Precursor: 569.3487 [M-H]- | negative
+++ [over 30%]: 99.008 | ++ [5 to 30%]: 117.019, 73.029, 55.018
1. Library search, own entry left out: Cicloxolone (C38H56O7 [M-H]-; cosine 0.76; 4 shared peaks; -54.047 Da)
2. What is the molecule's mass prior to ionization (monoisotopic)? 570.3557
3. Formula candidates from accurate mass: C34H50O7 (+0.6 ppm), C33H48F2N4S (-1.4 ppm), C35H46N4O3 (-1.8 ppm); 94 CHNOPSFCl formulas within 5 ppm
4. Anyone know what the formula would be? C34H50O7
5. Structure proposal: CC1(C(=O)O)CCC2(C)CCC3(C)C(=CC(=O)C4C5(C)CCC(OC(=O)CCC(=O)O)C(C)(C)C5CCC43C)C2C1
6. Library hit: carbenoxolone
7. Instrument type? Orbitrap ID-X
8. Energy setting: NCE 60
